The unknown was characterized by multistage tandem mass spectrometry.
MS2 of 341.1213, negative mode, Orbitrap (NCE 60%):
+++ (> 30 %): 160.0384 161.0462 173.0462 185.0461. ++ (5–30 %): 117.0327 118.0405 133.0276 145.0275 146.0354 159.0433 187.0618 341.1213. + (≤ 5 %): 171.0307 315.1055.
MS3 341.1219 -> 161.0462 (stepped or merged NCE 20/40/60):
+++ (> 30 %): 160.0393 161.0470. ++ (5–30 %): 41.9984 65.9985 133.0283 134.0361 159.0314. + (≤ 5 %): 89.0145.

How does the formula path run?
C18H15F2N4O- -(C11H10F2)-> C7H5N4O-
adduct	[M-H]-
formula	C18H16F2N4O
smiles	O=c1[nH]cnc2c(N3CCC(c4ccc(F)c(F)c4)CC3)nccc12
